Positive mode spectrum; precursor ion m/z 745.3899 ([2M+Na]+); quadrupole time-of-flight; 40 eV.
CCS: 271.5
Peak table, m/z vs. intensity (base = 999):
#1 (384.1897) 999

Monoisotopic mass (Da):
361.2002
Give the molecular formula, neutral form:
C19H27N3O4
Formula, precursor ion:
C38H54N6NaO8+
